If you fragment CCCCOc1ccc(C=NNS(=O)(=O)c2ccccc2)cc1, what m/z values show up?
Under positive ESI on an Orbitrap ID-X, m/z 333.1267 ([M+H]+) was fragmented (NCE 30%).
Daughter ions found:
mz	I(rel)
107.0490	14
135.0552	80
136.0631	4
143.0161	7
191.1179	100
192.1258	24
277.0646	2
333.1268	15
